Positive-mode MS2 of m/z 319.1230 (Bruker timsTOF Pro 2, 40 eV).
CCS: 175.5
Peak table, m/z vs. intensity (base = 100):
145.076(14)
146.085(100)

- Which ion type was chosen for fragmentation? [M+H]+
- Neutral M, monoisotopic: 318.1150
- Formula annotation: C15H18N4O2S
- Output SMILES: Cc1cccn2cc(CS(=O)Cc3noc(C(C)C)n3)nc12
